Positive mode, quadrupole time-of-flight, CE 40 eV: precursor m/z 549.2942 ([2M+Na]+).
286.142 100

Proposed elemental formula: C15H21NO3.
